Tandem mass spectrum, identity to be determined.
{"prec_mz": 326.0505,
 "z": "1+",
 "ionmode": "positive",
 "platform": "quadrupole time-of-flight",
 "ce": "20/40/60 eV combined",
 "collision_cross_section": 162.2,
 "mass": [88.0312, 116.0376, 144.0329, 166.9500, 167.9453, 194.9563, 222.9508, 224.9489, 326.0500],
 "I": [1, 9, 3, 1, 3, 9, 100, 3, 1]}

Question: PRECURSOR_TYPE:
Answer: [M+H]+
Question: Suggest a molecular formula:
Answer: C13H16BrN3O2
Question: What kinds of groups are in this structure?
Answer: amide; alcohol; pyridine; pyrazole; aryl bromide
Question: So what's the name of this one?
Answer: 4-bromo-N-(2-hydroxy-3-methylbutyl)pyrazolo[1,5-a]pyridine-3-carboxamide
Question: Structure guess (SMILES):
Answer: CC(C)C(O)CNC(=O)c1cnn2cccc(Br)c12
